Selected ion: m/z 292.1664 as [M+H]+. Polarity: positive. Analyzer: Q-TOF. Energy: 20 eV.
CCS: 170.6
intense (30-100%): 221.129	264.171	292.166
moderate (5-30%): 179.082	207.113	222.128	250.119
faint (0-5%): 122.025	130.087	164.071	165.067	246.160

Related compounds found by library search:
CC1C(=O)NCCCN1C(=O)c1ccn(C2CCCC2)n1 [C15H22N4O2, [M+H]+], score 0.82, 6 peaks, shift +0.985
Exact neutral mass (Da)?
291.1583
Neutral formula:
C15H21N3O3
Neutral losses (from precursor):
CO (carbon monoxide) to 264.171, C3H6 (propene) to 250.119
Resolved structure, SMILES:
O(c1ccc(C(=O)N2CCCNC(=O)C2C)nc1)C(C)C
